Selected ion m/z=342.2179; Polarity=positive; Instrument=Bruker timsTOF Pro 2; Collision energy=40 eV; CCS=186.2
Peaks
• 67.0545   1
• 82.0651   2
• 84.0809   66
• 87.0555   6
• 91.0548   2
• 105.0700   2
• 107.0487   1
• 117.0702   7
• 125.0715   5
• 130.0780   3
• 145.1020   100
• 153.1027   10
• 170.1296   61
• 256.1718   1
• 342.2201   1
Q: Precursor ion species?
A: [M+H]+
Q: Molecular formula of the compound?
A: C20H27N3O2
Q: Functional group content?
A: amide; urea; benzene ring; piperidine
Q: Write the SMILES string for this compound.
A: O=C(Cc1ccc2c(c1)CCCC2)N1CCC(N2CCNC2=O)CC1
